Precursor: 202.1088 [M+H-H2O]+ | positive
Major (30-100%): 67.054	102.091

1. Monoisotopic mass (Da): 219.1120
2. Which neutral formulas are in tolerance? C10H13N5O (+0.4 ppm), C10H21NS2 (+2.5 ppm), C7H14FN5O2 (-4.9 ppm)
3. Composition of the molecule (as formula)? C10H13N5O
4. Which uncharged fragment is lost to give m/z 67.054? C5H5N5
5. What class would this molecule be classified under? Organoheterocyclic compounds > Imidazopyrimidines
6. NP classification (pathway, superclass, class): Alkaloids; Pseudoalkaloids
7. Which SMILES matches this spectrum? c1nc2ncnc(NCC=C(C)CO)c2[nH]1
8. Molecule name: trans-Zeatin
9. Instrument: Orbitrap ID-X
10. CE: 60% (normalized)
